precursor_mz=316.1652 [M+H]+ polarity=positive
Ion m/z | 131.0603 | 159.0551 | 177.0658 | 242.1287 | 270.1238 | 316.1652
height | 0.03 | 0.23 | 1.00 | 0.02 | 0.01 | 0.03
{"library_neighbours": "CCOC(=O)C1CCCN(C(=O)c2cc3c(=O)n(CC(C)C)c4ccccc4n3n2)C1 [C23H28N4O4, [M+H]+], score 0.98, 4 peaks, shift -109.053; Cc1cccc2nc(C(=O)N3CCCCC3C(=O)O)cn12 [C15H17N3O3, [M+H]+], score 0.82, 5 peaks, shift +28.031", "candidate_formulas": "C14H25ClF3NO (+0.8 ppm), C17H21N3O3 (-1.2 ppm), C9H23ClFN7O2 (-2.1 ppm), C12H24F3N3OS (-4.1 ppm), C17H24ClF2N (+4.4 ppm); 17 CHNOPSFCl formulas within 5 ppm", "formula": "C17H21N3O3", "smiles": "n1c(C(=O)N2CCC(C(=O)OCC)CC2)cn2cc(C)ccc12", "instrument": "Orbitrap ID-X", "collision_energy": "NCE 45"}
